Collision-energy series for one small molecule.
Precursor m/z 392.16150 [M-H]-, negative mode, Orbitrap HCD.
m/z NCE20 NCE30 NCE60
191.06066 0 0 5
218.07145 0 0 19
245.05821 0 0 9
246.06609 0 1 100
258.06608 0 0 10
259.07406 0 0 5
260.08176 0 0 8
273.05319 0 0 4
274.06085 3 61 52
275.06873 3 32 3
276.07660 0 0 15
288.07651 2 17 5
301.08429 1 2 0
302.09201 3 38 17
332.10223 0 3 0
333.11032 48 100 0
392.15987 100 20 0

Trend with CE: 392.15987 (C22H22N3O4-) dominant early, 246.06609 (C15H8N3O-) dominant late.
Q: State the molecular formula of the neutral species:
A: C22H23N3O4
Q: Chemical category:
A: Organoheterocyclic compounds > Diazanaphthalenes > Benzodiazines
Q: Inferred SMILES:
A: C(#C)c1cccc(Nc2ncnc3cc(OCCOC)c(OCCOC)cc23)c1
Q: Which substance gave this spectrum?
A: Erlotinib
